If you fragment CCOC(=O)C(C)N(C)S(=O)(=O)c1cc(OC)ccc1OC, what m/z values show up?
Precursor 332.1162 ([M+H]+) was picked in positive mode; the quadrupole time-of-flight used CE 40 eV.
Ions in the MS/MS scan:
# S (over 30%)
77.0390,107.0501,109.0658,137.0606
# M (5 to 30%)
79.0546,81.0704,92.0265,94.0421,105.0344,125.0605,135.0537,153.0555
# W (up to 5%)
122.0373,123.0445,138.0224,201.0218
